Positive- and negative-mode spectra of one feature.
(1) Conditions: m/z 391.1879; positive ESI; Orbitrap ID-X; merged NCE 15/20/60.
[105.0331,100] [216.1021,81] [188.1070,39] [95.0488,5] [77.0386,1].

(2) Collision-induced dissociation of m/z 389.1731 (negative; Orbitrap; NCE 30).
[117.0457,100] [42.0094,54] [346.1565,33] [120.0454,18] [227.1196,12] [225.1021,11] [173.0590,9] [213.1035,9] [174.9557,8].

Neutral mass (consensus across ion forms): 390.1806 from 391.1879 as [M+H]+, 390.1804 from 389.1731 as [M-H]-
Molecular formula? C21H22N6O2
Which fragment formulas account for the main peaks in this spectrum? from the [M+H]+ precursor, 216.1021 C13H14NO2+, 188.1070 C12H14NO+, 105.0331 C7H5O+, 95.0488 C6H7O+
Molecular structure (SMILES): O=C(NCc1nnnn1-c1ccccc1)C1CCCCN1C(=O)c1ccccc1
Name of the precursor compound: 1-benzoyl-N-[(1-phenyl-1H-1,2,3,4-tetrazol-5-yl)methyl]piperidine-2-carboxamide
